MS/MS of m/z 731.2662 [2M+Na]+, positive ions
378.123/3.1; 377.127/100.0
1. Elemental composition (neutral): C20H19FN2O3
2. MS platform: Bruker timsTOF Pro 2
3. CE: stepped 20/40/60 eV
4. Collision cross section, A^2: 279.4
